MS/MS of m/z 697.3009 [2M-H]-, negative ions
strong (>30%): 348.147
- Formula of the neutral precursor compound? C19H19N5O2
- Compute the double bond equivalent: 13
- Instrument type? Bruker timsTOF Pro 2
- Collision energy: 40 eV
- Collision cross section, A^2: 268.6
